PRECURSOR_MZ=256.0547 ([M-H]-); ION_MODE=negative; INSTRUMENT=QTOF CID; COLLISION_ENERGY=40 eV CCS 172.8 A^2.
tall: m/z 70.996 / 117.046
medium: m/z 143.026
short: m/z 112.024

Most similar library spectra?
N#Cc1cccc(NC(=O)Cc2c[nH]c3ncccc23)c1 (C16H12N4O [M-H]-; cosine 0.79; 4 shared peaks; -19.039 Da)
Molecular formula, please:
C13H11N3OS
Fragment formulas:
143.026 C8H3N2O-; 117.046 C7H5N2-
Annotation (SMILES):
C(#N)c1ccc(NC(=O)Cc2csc(C)n2)cc1
